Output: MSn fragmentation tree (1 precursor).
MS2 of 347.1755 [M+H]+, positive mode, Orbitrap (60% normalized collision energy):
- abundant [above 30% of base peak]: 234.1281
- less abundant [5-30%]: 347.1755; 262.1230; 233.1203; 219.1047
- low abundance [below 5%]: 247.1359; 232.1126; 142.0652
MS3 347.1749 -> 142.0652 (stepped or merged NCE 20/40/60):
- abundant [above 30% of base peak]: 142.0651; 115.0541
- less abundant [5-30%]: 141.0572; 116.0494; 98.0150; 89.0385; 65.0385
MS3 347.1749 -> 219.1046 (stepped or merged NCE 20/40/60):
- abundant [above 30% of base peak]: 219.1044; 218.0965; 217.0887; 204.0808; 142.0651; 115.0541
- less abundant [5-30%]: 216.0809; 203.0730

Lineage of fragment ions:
C22H23N2O2+ -(C12H15NO2)-> C10H8N+
C22H23N2O2+ -(C6H10NO2)-> C16H13N+
1. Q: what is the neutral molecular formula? C22H22N2O2
2. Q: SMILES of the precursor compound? Cc1ccc(-c2cc(C(=O)N3CCOCC3)c3cccc(C)c3n2)cc1
